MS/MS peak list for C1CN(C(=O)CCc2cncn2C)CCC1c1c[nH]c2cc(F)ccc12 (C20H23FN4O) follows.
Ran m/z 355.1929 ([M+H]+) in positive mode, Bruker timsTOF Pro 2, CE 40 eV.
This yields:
Abundant, above 30% of base peak | 95.061 137.072 [C7H9N2O+] 355.194 [C20H24FN4O+]
Less abundant, 5-30% | 84.082 [C5H10N+] 109.077 219.131 [C13H16FN2+]
Low abundance, below 5% | 83.061 [C4H7N2+] 124.057 202.104 [C13H13FN+] 220.144 [C12H18N3O+]
